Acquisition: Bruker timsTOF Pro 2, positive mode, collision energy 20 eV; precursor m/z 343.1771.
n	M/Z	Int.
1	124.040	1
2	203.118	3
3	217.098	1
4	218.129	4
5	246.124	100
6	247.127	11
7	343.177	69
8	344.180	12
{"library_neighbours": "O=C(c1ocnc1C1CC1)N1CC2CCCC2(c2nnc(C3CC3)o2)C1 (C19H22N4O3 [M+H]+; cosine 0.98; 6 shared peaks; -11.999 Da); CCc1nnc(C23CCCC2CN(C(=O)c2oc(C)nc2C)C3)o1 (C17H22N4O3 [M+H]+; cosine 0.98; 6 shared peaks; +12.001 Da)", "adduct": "[M+H]+", "formula": "C18H22N4O3", "fragments": "246.124 C13H16N3O2+; 218.129 C12H16N3O+; 203.118 C12H15N2O+", "smiles": "c1(C2CC2)nnc(C23CCCC2CN(C(=O)c2oc(C)nc2C)C3)o1"}
